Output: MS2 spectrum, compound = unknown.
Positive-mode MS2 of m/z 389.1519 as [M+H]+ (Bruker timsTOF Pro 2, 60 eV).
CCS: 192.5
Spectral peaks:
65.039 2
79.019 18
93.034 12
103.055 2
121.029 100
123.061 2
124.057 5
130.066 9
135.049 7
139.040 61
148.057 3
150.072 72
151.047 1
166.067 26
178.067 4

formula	C20H21FN2O5
smiles	N1(CCC(=O)N(C)Cc2cc(C(=O)O)c(C)o2)C(=O)CCc2cc(F)ccc21
